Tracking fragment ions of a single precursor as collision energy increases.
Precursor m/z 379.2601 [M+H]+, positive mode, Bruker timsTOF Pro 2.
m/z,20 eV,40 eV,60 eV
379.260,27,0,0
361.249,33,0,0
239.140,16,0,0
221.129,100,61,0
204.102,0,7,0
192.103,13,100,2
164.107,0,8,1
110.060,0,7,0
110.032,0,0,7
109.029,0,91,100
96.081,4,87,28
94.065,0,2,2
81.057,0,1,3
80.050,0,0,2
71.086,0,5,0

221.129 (C12H17N2O2+) rules the low-energy spectrum, and 109.029 (C6H5O2+) rules the high-energy one.
1. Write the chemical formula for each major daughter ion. 361.249 C21H33N2O3+; 239.140 C12H19N2O3+; 221.129 C12H17N2O2+; 192.103 C11H14NO2+; 109.029 C6H5O2+; 96.081 C6H10N+
2. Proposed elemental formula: C21H34N2O4
3. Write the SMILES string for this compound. C(C)C(CC(=O)N1CCC(O)(CNC(=O)c2occc2C)CC1)C(C)(C)C
